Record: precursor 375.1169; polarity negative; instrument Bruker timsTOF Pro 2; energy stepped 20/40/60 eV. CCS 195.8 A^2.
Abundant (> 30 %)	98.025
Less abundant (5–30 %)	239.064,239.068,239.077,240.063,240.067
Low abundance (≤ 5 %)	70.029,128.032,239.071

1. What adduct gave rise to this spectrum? [M-H]-
2. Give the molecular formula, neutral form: C19H18F2N2O4
3. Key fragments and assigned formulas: 239.064 C11H9F2N2O2-, 98.025 C4H4NO2-, 70.029 C3H4NO-
4. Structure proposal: COc1cc(CNC(=O)C2CC(=O)N(c3cc(F)cc(F)c3)C2)ccc1O
